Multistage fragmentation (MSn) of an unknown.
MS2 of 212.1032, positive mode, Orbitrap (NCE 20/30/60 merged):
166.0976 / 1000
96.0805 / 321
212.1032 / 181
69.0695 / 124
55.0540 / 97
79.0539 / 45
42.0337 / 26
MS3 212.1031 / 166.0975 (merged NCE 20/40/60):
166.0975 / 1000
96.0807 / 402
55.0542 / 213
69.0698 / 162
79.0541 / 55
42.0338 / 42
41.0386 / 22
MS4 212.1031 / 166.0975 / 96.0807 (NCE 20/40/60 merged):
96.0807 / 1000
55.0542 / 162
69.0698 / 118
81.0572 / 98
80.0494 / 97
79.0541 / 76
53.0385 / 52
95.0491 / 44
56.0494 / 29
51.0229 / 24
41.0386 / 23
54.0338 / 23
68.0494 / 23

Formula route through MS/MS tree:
C9H14N3O3+, minus CH2O2 gives C8H12N3O+
Q: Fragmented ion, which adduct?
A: [M+H]+
Q: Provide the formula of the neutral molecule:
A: C9H13N3O3
Q: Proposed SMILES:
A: O=C(O)Cn1nc2n(c1=O)CCCCC2
